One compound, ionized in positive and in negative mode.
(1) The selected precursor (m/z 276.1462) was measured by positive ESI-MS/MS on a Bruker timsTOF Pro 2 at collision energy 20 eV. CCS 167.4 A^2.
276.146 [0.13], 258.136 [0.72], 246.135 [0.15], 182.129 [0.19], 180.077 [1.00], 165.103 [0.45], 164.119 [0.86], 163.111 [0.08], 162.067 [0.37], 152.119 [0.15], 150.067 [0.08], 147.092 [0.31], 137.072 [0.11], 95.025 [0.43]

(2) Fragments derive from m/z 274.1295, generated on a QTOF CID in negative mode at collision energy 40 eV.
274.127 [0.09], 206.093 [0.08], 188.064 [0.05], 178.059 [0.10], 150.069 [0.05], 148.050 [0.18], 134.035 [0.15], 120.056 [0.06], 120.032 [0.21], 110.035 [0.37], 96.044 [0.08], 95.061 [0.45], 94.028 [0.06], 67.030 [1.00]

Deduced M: 275.1389 from 276.1462 as [M+H]+, 275.1368 from 274.1295 as [M-H]-.
1. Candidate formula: C13H17N5O2
2. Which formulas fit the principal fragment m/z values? from the [M+H]+ precursor, 258.136 C13H16N5O+; 180.077 C8H10N3O2+; 165.103 C9H13N2O+; 164.119 C9H14N3+; 95.025 C4H3N2O+
3. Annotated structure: n1cc(C2OCCC2NC(=O)c2cc[nH]n2)cn1CC
